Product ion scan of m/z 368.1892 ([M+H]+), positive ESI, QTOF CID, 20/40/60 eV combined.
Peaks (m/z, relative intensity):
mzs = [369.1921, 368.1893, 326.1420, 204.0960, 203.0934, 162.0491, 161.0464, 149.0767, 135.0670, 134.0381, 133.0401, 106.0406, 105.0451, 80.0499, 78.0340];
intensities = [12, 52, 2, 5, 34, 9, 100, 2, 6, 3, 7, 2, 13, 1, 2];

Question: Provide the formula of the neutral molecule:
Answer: C20H22FN5O
Question: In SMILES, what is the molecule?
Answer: CC(C)n1ncc2cc(NC(=O)NC3CC(c4ccc(F)cc4)C3)cnc21
